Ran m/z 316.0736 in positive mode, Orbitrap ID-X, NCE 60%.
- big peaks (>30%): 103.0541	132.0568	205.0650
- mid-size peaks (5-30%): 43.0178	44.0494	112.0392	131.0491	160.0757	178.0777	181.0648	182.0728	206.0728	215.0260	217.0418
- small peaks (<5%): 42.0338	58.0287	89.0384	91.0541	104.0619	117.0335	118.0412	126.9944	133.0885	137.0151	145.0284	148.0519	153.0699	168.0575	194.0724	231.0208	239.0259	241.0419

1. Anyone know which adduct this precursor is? [M+H]+
2. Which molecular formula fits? C17H14ClNO3
3. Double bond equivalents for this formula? 11
4. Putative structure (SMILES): CN1CC(O)=C(c2ccccc2Oc2ccc(Cl)cc2)C1=O
